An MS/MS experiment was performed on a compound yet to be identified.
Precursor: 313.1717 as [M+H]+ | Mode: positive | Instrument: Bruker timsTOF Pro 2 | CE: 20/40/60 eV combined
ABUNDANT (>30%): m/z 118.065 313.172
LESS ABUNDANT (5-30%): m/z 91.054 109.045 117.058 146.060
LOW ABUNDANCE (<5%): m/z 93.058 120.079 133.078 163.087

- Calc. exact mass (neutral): 312.1638
- Annotated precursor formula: C19H22FN2O+
- Fragment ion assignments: 146.060 C9H8NO+; 118.065 C8H8N+; 117.058 C8H7N+
- m/z 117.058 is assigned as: C8H7N+
- To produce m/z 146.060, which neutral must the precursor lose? C10H14FN
- Peaks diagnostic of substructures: 109.045 = fluorobenzyl
- Give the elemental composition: C19H21FN2O
- Count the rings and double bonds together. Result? 10
- What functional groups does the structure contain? amide, benzene ring, pyridine, aryl fluoride
- Enter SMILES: CC(C)(CNC(=O)C1CC1c1cccnc1)c1cccc(F)c1
